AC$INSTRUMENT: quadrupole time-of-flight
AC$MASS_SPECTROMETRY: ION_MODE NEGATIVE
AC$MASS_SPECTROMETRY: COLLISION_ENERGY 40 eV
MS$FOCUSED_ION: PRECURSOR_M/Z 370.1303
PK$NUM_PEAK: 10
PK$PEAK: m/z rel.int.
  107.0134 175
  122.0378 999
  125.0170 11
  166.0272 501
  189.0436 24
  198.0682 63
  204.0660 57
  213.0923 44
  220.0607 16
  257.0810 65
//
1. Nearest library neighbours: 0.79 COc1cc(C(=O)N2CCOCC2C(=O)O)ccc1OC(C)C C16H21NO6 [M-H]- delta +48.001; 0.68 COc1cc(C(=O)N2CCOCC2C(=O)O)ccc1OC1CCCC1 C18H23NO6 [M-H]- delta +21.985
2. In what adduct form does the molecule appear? [M-H]-
3. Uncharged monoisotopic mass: 371.1369
4. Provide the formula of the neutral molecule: C20H21NO6
5. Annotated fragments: 213.0923 C14H13O2-; 204.0660 C11H10NO3-; 198.0682 C13H10O2-; 122.0378 C7H6O2-
6. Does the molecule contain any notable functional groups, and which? carboxylic acid; amide; methoxy; benzene ring; morpholine
7. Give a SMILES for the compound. COc1cc(C(=O)N2CCOCC2C(=O)O)ccc1OCc1ccccc1
8. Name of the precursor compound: 4-[4-(benzyloxy)-3-methoxybenzoyl]morpholine-3-carboxylic acid
